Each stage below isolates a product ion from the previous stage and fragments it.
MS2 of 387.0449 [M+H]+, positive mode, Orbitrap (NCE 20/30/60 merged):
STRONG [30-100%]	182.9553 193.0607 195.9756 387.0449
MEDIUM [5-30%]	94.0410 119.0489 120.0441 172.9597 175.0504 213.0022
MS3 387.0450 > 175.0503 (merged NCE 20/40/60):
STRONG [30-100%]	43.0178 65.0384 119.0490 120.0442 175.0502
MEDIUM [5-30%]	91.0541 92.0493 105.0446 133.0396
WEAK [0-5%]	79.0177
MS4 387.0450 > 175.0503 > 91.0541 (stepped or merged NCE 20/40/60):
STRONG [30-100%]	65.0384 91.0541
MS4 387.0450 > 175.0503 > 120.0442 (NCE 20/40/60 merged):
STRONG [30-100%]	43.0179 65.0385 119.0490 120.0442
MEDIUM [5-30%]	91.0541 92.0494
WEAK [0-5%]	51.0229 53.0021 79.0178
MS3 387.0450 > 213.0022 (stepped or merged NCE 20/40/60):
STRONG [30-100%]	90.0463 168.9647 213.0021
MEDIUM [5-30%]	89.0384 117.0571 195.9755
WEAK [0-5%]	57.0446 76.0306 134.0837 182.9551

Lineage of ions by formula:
C17H16BrN4O2+ -(C8H9BrN2)-> C9H7N2O2+ -(C2HNO)-> C7H6NO+
C17H16BrN4O2+ -(C9H6N2O2)-> C8H10BrN2+
1. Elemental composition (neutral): C17H15BrN4O2
2. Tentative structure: [nH]1nc(C(=O)NN=C(C)c2ccc(Br)cc2)cc1-c1ccc(C)o1
